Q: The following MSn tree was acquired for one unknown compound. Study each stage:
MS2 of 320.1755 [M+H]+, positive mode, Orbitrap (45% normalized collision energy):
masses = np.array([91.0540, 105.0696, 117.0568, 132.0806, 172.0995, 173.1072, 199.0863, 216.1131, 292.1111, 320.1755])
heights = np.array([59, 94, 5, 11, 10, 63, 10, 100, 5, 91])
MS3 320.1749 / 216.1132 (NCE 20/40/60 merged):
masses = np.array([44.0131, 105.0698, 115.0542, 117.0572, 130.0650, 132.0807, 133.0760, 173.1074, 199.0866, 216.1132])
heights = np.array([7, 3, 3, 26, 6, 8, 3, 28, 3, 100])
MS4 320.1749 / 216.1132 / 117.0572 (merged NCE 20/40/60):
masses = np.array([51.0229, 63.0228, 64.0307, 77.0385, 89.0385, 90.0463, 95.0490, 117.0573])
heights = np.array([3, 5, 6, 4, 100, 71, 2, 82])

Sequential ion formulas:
C20H22N3O+, minus C8H8 gives C12H14N3O+, minus C4H7N2O gives C8H7N+
1. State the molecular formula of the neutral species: C20H21N3O
2. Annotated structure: Cc1cc(C)n(-c2ccc(C(=O)NC(C)c3ccccc3)cc2)n1
3. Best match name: 4-(3,5-dimethylpyrazol-1-yl)-N-(1-phenylethyl)benzamide
